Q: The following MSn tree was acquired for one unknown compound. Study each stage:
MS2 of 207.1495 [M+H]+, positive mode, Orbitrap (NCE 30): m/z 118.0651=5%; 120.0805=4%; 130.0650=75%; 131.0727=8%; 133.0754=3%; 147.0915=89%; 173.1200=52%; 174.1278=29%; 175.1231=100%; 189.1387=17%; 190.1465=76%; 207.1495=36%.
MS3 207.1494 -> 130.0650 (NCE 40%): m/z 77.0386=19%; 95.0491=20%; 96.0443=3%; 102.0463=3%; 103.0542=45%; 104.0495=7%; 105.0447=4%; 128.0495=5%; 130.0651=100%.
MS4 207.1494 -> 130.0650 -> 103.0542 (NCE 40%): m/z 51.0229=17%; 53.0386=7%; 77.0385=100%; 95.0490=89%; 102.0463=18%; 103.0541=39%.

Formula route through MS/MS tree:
C12H19N2O+ -(C3H11NO)-> C9H8N+ -(CHN)-> C8H7+
Formula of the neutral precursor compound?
C12H18N2O
Annotated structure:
CCCCc1ccc(N=CNO)c(C)c1
